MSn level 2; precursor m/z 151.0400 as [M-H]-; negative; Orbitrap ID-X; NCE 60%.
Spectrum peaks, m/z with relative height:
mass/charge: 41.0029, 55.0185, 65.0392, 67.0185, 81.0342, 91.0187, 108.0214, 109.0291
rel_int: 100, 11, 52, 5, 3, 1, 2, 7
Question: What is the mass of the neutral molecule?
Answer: 152.0473
Question: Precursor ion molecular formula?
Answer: C8H7O3-
Question: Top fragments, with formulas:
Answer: 109.0291 C6H5O2-, 81.0342 C5H5O-, 65.0392 C5H5-, 41.0029 C2HO-
Question: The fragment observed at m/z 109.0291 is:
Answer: C6H5O2-
Question: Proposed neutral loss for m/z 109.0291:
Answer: C2H2O
Question: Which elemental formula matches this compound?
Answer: C8H8O3
Question: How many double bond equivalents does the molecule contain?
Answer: 5
Question: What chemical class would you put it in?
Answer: Organooxygen compounds / Carbonyl compounds
Question: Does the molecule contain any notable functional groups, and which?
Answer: ketone, phenol, benzene ring
Question: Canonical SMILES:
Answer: CC(=O)c1cc(O)cc(O)c1
Question: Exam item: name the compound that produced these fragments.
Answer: 3',5'-Dihydroxyacetophenone
